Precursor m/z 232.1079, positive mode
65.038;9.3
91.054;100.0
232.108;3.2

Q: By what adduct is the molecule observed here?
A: [M+H]+
Q: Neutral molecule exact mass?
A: 231.1008
Q: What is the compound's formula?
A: C12H13N3O2
Q: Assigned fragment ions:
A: 91.054 C7H7+
Q: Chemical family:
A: Benzenoids > Benzene and substituted derivatives
Q: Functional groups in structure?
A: amide; benzene ring
Q: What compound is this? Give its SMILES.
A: Cc1cc(C(=O)NNCc2ccccc2)no1
Q: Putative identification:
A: isocarboxazid
Q: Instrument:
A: Orbitrap ID-X
Q: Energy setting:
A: NCE 15/20/60 merged
